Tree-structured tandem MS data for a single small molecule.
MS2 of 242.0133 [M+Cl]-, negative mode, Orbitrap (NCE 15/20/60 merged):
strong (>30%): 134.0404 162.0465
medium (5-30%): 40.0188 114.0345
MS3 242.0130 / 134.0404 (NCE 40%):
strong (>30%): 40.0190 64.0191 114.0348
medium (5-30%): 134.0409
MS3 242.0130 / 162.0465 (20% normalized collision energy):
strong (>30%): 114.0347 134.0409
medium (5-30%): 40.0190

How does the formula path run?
C9H6ClFN3O2-, minus CHClO2 gives C8H5FN3-
{"formula": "C9H6FN3O2", "smiles": "O=C(O)c1cn(-c2ccc(F)cc2)nn1"}
